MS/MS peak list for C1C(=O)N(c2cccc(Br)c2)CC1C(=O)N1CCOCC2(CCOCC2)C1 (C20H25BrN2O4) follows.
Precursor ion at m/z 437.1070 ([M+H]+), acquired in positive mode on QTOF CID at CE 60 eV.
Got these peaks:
99.045 20
104.050 71
105.058 141
126.056 22
130.066 25
154.950 37
159.069 23
172.134 27
183.976 999
